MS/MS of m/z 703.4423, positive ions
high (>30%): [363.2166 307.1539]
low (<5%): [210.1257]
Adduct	[2M+Na]+
Formula	C20H28N4O
Fragments	363.2166 C20H28N4NaO+, 307.1539 C16H20N4NaO+
Name	1-(1-tert-butyl-1H-1,2,3-triazole-4-carbonyl)-2-(2-phenylethyl)piperidine
Smiles	CC(C)(C)n1cc(C(=O)N2CCCCC2CCc2ccccc2)nn1
Instrument	Bruker timsTOF Pro 2
Collision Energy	60 eV
Ccs	271.5
